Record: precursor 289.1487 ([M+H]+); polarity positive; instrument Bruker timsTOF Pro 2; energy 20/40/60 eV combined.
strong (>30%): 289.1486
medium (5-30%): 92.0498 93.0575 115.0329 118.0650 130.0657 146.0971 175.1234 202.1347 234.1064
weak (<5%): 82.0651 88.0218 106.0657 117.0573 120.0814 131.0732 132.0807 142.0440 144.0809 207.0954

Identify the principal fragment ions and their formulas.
146.0971 C10H12N+, 115.0329 C4H7N2S+, 93.0575 C6H7N+
Based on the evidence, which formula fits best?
C15H20N4S
rdbe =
8
Identify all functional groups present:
aniline nitrogen; pyridine; piperidine
Give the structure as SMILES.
CCc1nsc(N2CCC(Cc3cccnc3)CC2)n1
